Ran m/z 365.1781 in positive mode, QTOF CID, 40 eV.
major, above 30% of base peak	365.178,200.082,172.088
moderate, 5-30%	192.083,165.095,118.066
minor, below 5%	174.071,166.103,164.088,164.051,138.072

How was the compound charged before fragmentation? [M+H]+. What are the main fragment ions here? 200.082 C11H10N3O+; 192.083 C11H11FNO+; 165.095 C10H12FN+. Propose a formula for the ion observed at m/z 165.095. C10H12FN+. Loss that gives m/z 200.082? C10H12FN. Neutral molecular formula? C21H21FN4O. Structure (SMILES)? Cc1cc(F)cc2c1N(C(=O)Cc1nnc(-c3ccccc3)n1C)CCC2.
